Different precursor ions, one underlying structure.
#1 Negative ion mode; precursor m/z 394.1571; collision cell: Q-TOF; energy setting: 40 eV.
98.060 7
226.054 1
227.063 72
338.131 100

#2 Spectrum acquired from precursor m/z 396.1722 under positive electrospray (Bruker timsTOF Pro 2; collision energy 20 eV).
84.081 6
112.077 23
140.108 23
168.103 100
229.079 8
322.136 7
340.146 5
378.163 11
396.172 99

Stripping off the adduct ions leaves 395.1644 from 394.1571 as [M-H]-; 395.1649 from 396.1722 as [M+H]+.
Question: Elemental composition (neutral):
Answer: C22H22FN3O3
Question: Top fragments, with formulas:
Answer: from the [M+H]+ precursor, 378.163 C22H21FN3O2+, 322.136 C19H17FN3O+, 229.079 C13H10FN2O+, 140.108 C8H14NO+, 112.077 C6H10NO+
Question: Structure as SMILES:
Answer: CCC(=O)N1CCCC(C(=O)Nc2ccc3nc(-c4ccc(F)cc4)oc3c2)C1
